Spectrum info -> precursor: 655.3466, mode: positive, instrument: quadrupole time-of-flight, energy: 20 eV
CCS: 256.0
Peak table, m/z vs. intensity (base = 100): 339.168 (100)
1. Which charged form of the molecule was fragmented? [2M+Na]+
2. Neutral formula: C18H24N2O3
3. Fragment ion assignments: 339.168 C18H24N2NaO3+
